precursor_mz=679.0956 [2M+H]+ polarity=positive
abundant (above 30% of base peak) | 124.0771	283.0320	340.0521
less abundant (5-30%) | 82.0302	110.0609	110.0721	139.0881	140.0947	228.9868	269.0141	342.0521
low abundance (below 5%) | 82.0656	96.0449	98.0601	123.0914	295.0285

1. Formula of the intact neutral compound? C14H14ClN3O3S
2. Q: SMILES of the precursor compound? N1(S(=O)(=O)c2cccc(Cl)c2C#N)CCCC2C(=O)NCC21
3. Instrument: Bruker timsTOF Pro 2
4. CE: 60 eV
5. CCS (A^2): 231.3
